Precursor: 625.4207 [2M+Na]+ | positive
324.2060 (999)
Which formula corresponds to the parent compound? C18H27N3O
Elemental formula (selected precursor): C36H54N6NaO2+
Instrument: Bruker timsTOF Pro 2
CE: stepped 20/40/60 eV
CCS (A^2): 245.5
